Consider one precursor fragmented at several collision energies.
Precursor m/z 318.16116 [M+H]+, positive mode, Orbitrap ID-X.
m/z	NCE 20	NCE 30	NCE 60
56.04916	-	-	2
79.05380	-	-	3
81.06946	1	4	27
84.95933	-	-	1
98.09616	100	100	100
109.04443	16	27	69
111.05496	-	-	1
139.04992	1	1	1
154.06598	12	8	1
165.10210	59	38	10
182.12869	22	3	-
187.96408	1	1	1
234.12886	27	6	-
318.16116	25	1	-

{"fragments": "234.12886 C14H17FNO+; 182.12869 C9H16N3O+; 165.10210 C9H13N2O+; 154.06598 C8H9FNO+; 109.04443 C7H6F+; 98.09616 C6H12N+; 81.06946 C6H9+", "formula": "C17H20FN3O2", "smiles": "Cc1noc(C2(NC(=O)Cc3ccc(F)cc3)CCCCC2)n1", "name": "2-(4-fluorophenyl)-N-[1-(3-methyl-1,2,4-oxadiazol-5-yl)cyclohexyl]acetamide"}
